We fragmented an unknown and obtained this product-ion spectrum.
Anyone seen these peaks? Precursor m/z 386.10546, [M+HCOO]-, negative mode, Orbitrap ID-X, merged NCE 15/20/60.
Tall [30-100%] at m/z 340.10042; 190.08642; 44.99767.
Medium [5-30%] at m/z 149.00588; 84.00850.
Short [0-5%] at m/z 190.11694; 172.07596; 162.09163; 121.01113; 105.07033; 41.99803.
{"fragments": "340.10042 C19H18NO3S-; 190.08642 C11H12NO2-; 149.00588 C8H5OS-; 84.00850 C3H2NO2-", "diagnostic_ions": "41.99803 = cyanate", "formula": "C19H19NO3S", "smiles": "Cc1ccc(C(=O)NCC(O)c2cc(-c3ccco3)cs2)c(C)c1"}
